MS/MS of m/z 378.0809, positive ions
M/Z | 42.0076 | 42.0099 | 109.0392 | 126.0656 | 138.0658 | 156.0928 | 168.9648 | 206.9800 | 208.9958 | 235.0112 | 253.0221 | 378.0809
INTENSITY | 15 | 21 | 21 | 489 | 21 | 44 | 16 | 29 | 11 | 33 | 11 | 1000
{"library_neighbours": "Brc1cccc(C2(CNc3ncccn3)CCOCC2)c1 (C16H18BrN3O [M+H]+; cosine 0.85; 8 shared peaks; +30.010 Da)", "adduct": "[M+H]+", "formula": "C17H20BrN3O2", "precursor_ion": "C17H21BrN3O2+", "fragments": "235.0112 C12H12Br+; 156.0928 C12H12+; 126.0656 C5H8N3O+", "smiles": "Brc1cccc(C2(CNc3nnc(C4CC4)o3)CCOCC2)c1", "instrument": "Orbitrap ID-X", "collision_energy": "20% (normalized)"}
